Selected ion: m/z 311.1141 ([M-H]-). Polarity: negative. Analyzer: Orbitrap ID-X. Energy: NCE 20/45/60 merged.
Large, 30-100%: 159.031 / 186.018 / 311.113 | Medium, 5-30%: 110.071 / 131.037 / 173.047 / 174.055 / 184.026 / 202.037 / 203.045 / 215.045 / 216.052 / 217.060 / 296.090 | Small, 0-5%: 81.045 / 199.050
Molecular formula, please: C16H16N4O3. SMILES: COc1ccc2c(=O)c(C(=O)NCCc3cnc[nH]3)c[nH]c2c1.
